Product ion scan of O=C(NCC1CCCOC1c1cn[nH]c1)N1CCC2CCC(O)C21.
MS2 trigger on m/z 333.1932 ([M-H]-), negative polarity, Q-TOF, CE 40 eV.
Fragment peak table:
106.0544,13%
121.0768,3%
133.0768,6%
151.0874,100%
